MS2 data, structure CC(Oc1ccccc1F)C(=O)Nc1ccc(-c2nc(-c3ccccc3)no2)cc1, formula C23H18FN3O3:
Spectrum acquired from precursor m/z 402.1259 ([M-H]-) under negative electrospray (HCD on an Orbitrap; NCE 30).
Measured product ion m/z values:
'41.9983','11' "CNO-";'111.0253','100' "C6H4FO-";'227.0633','5';'234.0804','3';'235.0880','2';'237.0675','44';'251.0833','9';'290.0944','19';'328.1100','3' "C17H15FN3O3-";'330.1061','64';'336.1153','2';'354.1262','53';'402.1277','3' "C23H17FN3O3-"
